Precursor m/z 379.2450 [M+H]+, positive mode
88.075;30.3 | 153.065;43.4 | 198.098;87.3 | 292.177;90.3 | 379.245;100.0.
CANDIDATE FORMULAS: C18H30N6O3 (-0.6 ppm), C13H31ClN10O (+1.7 ppm), C18H33ClF2N4 (+4.1 ppm), C20H39ClO2S (+4.7 ppm); 16 CHNOPSFCl formulas within 5 ppm
FORMULA: C18H30N6O3
PRECURSOR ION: C18H31N6O3+
FRAGMENTS: 292.177 C14H22N5O2+, 198.098 C7H12N5O2+, 153.065 C7H9N2O2+, 88.075 C4H10NO+
SMILES: CN(C)C(=O)Cn1cc(C(=O)NCC2(N3CCOCC3)CCCCC2)nn1
INSTRUMENT: Orbitrap ID-X
COLLISION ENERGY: 20% (normalized)
